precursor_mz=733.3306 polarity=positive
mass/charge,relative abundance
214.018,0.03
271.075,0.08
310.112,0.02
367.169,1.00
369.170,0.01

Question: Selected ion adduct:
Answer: [2M+H]+
Question: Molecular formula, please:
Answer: C18H26N2O4S
Question: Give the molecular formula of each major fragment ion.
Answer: 271.075 C11H15N2O4S+; 214.018 C8H8NO4S+
Question: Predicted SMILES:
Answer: COc1ccc(C(=O)NC2CCCC2(C)C)cc1S(=O)(=O)NC1CC1
Question: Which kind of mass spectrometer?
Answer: Bruker timsTOF Pro 2
Question: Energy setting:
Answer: 40 eV
Question: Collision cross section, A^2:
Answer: 268.9
